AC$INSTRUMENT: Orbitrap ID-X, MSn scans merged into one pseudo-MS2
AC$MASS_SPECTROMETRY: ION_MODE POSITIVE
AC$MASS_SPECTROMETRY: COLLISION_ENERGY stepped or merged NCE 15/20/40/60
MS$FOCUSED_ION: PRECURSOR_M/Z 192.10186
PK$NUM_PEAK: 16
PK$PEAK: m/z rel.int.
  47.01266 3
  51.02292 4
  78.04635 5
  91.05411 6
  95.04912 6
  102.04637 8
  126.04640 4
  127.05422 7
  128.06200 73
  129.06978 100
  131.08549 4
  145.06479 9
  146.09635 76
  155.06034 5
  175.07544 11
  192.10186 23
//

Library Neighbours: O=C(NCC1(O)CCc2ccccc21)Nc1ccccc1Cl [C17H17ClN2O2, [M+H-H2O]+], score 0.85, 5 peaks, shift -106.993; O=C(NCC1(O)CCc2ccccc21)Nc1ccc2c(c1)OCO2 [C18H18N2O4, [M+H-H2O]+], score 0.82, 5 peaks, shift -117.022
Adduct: [M+H]+
Formula: C11H13NO2
Fragments: 175.07544 C11H11O2+; 146.09635 C10H12N+; 145.06479 C10H9O+; 129.06978 C10H9+; 128.06200 C10H8+; 127.05422 C10H7+; 102.04637 C8H6+; 91.05411 C7H7+
Neutral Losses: H3N (ammonia) to 175.07544; CH2O2 (formic acid (or H2O + CO)) to 146.09635
Smiles: NC1(C(=O)O)CCc2ccccc2C1
